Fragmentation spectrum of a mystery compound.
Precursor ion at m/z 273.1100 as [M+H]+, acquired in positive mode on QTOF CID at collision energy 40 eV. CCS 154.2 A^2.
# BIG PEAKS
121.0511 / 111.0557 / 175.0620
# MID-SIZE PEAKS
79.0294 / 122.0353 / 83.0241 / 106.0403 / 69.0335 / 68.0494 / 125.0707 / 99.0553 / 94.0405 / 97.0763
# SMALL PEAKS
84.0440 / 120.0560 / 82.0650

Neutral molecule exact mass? 272.1022. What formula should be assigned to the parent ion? C12H13N6O2+. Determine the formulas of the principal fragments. 175.0620 C8H7N4O+; 121.0511 C5H5N4+; 111.0557 C5H7N2O+; 83.0241 C3H3N2O+; 79.0294 C4H3N2+. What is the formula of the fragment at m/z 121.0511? C5H5N4+. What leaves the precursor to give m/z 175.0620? C4H6N2O. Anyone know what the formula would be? C12H12N6O2. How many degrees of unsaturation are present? 10. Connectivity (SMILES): Cc1noc(CCCc2nc(-c3cnccn3)no2)n1.
